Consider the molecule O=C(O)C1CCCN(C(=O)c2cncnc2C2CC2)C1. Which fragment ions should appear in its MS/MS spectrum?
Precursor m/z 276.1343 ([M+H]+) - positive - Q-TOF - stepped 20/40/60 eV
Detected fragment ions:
strong (>30%): 276.135
medium (5-30%): 77.039 92.050 94.066 119.061 122.061 128.071 131.061 147.056 149.072
weak (<5%): 65.039 79.055 82.065 84.081 104.050 107.060 110.060 112.076 120.045 121.077
Ion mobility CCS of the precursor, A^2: 162.9
